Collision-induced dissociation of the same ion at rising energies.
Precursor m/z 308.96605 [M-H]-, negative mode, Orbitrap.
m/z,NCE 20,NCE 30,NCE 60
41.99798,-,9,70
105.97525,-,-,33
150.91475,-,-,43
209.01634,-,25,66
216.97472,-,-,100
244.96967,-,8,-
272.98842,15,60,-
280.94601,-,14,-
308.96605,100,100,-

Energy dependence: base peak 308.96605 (C13H7Cl2N2OS-) at low CE -> 216.97472 (C11H4ClNS-) at high CE.
1. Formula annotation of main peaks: 280.94601 C12H5Cl2NOS-; 272.98842 C13H6ClN2OS-; 216.97472 C11H4ClNS-; 209.01634 C12H5N2S-; 105.97525 C5NS-; 41.99798 CNO-
2. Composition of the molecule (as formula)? C13H8Cl2N2OS
3. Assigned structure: O=C1CN=C(c2ccccc2Cl)c2cc(Cl)sc2N1
